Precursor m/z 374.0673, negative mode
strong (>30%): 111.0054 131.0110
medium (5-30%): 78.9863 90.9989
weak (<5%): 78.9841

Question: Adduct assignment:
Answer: [M+HCOO]-
Question: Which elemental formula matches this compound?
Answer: C15H14F3NO2S
Question: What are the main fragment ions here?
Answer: 131.0110 C6H2F3-, 111.0054 C6HF2-, 90.9989 C6F-
Question: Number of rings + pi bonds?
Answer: 8
Question: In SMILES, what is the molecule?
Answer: c1c(CNc2ccc(C)c(S(C)(=O)=O)c2)cc(F)c(F)c1F
Question: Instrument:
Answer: Bruker timsTOF Pro 2
Question: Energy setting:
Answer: 60 eV
Question: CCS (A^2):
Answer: 181.3
